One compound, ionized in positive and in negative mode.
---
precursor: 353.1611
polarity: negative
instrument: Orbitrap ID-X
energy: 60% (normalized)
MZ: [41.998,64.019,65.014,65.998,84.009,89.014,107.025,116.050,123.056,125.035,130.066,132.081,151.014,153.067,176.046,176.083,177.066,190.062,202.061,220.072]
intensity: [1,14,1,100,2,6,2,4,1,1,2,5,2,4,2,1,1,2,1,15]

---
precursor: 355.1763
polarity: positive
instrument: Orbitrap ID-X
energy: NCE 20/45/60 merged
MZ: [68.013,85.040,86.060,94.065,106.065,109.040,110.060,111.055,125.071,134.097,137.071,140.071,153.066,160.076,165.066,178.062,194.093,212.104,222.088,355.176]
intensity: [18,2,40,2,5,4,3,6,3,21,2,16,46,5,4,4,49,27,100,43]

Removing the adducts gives 354.1684 from 353.1611 as [M-H]-; 354.1690 from 355.1763 as [M+H]+.
What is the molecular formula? C19H22N4O3
Annotated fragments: from the [M-H]- precursor, 220.072 C10H10N3O3-; 132.081 C9H10N-; 116.050 C8H6N-; 89.014 C5HN2-; 64.019 C4H2N-
Connectivity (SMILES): CC1Cc2ccccc2N1C(=O)Cc1nc(=O)cc(N2CCOCC2)[nH]1
